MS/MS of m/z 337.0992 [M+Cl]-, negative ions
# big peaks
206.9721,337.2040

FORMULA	C13H22N2O4S
SMILES	CC(=O)N1CCCCC1C(=O)NCC1(S(C)(=O)=O)CC1
INSTRUMENT	Orbitrap ID-X
COLLISION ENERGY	NCE 20
